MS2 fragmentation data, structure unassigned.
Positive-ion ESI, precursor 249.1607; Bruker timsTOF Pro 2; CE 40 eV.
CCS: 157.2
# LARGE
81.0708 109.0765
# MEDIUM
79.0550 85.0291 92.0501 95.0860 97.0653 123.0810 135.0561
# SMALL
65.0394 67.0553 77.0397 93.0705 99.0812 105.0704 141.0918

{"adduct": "[M+H]+", "formula": "C14H20N2O2", "smiles": "N(C(=O)CCC1CCCCO1)c1ccc(C)cn1"}
